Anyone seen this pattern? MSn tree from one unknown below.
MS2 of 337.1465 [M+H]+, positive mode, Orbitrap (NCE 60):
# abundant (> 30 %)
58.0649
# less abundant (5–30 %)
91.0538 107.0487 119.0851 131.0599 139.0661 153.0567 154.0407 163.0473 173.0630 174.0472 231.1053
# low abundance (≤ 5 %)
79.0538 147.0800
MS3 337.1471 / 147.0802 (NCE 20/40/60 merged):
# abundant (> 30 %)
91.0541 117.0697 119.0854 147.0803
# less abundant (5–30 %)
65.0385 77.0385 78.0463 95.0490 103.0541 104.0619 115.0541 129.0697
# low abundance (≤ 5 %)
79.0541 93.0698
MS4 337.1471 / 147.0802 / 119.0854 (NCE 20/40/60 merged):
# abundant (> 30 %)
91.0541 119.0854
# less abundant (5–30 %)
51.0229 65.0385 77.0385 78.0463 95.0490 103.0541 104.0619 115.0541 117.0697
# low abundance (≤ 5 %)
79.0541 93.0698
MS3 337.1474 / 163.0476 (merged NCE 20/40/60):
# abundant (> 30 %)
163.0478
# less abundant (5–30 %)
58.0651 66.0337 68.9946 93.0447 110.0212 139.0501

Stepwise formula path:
C16H19F2N4O2+, minus C6H8F2N4O gives C10H11O+, minus CO gives C9H11+
formula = C16H18F2N4O2
smiles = CC1COc2ccccc2CN1C(=O)Nc1ccn(CC(F)F)n1
